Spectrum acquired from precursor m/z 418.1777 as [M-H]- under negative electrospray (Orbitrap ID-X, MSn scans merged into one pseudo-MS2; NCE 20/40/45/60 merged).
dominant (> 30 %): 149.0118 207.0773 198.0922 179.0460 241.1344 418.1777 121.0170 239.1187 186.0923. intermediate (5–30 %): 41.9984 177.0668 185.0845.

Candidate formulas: C24H25N3O4 (+1.1 ppm), C14H32ClFN5O4P (-3.5 ppm), C22H30FN3S2 (-3.7 ppm), C18H34N3O2PS2 (+4.7 ppm); 61 CHNOPSFCl formulas within 5 ppm. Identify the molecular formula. C24H25N3O4. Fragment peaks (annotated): 207.0773 C10H11N2O3-, 198.0922 C13H12NO-, 149.0118 C7H3NO3-. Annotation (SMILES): Cc1cc(C)c2[nH]c3c(c(=O)c2c1)CN(CC(=O)Nc1ccc2c(c1)OCCO2)CC3.
